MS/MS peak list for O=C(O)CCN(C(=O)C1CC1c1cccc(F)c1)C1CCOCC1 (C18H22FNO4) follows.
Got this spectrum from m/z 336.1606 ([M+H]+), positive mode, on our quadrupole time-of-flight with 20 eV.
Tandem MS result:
**big peaks** 163.056 174.113
**mid-size peaks** 114.092 234.093 252.103 276.140 318.151 336.161
**small peaks** 135.061 145.045 156.103
Collision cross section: 179.1
